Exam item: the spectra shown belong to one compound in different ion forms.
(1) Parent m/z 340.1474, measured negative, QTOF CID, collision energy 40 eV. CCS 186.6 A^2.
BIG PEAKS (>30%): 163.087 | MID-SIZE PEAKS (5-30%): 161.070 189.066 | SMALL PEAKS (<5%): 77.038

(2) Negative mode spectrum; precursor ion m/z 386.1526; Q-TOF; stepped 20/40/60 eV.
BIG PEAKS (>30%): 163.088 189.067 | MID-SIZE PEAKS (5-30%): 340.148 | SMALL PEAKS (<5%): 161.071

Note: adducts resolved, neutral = 341.1547 from 340.1474 as [M-H]-; 341.1544 from 386.1526 as [M+HCOO]-.
Formula	C19H20FN3O2
Fragments	from the [M+HCOO]- precursor, 340.148 C19H19FN3O2-, 189.067 C10H9N2O2-, 163.088 C9H11N2O-
Smiles	O=C(CNC(=O)NC1CC1c1cccc(F)c1)NCc1ccccc1
Name	N-benzyl-2-({[2-(3-fluorophenyl)cyclopropyl]carbamoyl}amino)acetamide
